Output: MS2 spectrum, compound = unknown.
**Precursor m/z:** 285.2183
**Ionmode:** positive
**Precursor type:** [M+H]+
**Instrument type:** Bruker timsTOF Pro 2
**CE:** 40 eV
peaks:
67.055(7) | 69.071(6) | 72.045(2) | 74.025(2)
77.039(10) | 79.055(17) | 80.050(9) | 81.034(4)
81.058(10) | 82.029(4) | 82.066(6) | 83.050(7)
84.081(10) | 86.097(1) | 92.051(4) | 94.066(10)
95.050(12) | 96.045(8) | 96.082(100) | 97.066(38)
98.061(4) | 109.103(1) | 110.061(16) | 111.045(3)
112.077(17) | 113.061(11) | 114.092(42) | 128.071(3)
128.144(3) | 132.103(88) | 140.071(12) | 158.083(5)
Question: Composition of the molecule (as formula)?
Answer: C15H28N2O3
Question: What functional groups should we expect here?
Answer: alcohol, urea, pyrrolidine
Question: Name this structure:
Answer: (3R,4S)-3,4-bis(hydroxymethyl)-N-{[1-(2-methylpropyl)cyclopropyl]methyl}pyrrolidine-1-carboxamide
Question: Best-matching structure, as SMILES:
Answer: CC(C)CC1(CNC(=O)N2CC(CO)C(CO)C2)CC1
